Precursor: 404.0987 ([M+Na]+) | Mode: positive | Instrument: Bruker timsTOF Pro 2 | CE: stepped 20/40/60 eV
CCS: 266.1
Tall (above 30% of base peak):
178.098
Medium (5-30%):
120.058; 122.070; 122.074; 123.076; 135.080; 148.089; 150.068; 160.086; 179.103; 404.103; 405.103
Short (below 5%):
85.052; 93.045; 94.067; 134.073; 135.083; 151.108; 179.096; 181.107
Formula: C15H19N5O5S
Smiles: Cn1cc(S(=O)(=O)Nc2cccnc2N2CCOCC2)c(=O)n(C)c1=O
Name: 1,3-dimethyl-N-[2-(morpholin-4-yl)pyridin-3-yl]-2,4-dioxo-1,2,3,4-tetrahydropyrimidine-5-sulfonamide
